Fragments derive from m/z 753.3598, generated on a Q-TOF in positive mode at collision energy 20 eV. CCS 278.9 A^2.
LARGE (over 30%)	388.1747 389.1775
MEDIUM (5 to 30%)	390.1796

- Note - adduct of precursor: [2M+Na]+
- Best-fit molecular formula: C20H23N5O2
- Give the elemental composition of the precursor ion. C40H46N10NaO4+
- Fragmentation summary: 388.1747 C20H23N5NaO2+
- What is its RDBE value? 12
